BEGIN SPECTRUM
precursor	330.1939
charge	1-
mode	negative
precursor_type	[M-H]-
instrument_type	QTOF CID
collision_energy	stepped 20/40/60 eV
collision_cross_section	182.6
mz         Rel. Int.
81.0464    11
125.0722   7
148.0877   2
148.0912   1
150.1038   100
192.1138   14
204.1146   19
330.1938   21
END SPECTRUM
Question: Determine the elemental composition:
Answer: C17H25N5O2
Question: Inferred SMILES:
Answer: CCCc1noc(CCCC(=O)N2CCCC(c3ccn[nH]3)C2)n1
